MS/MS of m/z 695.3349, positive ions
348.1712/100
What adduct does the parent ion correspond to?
[2M+H]+
Which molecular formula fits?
C21H21N3O2
Give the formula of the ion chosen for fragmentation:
C42H43N6O4+
Main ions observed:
348.1712 C21H22N3O2+
Sum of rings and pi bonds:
13
Instrument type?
Bruker timsTOF Pro 2
Which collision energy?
40 eV
CCS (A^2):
249.1
